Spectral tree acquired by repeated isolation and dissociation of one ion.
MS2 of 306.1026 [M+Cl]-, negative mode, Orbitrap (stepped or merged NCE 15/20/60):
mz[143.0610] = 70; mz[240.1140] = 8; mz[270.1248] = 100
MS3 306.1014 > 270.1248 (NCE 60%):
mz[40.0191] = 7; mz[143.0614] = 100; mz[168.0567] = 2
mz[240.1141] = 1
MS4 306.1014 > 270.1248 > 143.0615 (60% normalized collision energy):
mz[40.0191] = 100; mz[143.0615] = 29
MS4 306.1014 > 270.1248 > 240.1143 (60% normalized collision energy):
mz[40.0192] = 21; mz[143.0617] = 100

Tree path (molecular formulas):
C15H17ClN3O2- -(ClH)-> C15H16N3O2- -(C6H9NO2)-> C9H7N2-
C15H17ClN3O2- -(ClH)-> C15H16N3O2- -(CH2O)-> C14H14N3O-
1. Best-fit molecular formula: C15H17N3O2
2. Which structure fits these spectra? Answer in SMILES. CC1(CNC(=O)c2cnc(-c3ccccc3)[nH]2)COC1
